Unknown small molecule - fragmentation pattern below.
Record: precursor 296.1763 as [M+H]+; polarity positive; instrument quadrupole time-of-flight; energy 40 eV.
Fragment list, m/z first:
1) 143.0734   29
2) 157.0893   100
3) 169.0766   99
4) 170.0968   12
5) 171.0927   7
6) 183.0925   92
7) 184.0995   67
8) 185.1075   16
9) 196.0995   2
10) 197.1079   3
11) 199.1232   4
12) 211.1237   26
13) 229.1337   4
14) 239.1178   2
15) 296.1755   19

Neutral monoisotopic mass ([M+H]+): 296.1763 - 1.0073 = 295.1690 Da
We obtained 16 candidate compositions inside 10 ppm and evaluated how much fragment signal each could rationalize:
C18H21N3O +1.9 ppm, 100%
C8H19F2N9O +3.3 ppm, 85%
C11H18FN9 +7.1 ppm, 79%
Most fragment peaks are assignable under C18H21N3O, so it is kept (+1.9 ppm, RDBE 10).
Given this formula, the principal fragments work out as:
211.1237 C14H15N2+, loss of C4H7NO
185.1075 C12H13N2+, loss of C6H9NO
184.0995 C12H12N2+, loss of C6H10NO
183.0925 C12H11N2+, loss of C6H11NO
170.0968 C12H12N+, loss of C6H10N2O
169.0766 C11H9N2+, loss of C7H13NO
143.0734 C10H9N+, loss of C8H13N2O
Pretty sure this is Cc1ccc2nccc(N3CCCC3C(=O)NC3CC3)c2c1 - formula checks out as C18H21N3O.
Some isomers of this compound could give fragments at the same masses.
